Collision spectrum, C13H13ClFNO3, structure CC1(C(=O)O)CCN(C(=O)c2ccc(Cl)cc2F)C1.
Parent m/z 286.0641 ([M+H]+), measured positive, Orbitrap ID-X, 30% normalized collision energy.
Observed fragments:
286.0641 2; 240.0587 11; 156.9851 100; 84.0808 5
